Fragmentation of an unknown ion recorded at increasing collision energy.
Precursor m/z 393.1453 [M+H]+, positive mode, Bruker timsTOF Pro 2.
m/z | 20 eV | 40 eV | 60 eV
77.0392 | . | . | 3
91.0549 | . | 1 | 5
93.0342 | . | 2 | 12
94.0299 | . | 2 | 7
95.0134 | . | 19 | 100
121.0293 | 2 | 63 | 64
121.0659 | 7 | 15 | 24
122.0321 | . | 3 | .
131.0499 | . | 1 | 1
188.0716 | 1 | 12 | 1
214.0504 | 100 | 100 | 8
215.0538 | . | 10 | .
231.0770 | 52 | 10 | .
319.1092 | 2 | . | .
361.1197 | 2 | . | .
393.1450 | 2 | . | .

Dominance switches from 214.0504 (C12H8NO3+) to 95.0134 (C5H3O2+) across the collision energy range.
{"formula": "C22H20N2O5", "smiles": "COC(=O)CC(NC(=O)c1ccc(NC(=O)c2ccco2)cc1)c1ccccc1"}
